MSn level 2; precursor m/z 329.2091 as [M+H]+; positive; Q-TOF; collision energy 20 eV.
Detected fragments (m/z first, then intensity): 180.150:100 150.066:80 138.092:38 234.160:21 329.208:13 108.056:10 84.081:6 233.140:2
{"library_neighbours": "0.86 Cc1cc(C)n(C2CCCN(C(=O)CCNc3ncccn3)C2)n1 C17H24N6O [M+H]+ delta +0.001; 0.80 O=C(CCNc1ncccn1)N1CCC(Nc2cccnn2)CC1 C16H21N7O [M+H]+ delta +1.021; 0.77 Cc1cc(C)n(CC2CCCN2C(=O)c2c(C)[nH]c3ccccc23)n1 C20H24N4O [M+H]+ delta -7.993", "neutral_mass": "328.2012", "formula": "C17H24N6O", "fragments": "234.160 C13H20N3O+, 180.150 C10H18N3+, 150.066 C7H8N3O+, 138.092 C8H12NO+, 108.056 C5H6N3+", "smiles": "Cc1cc(C)n(CC2CCCN2C(=O)CCNc2ncccn2)n1"}
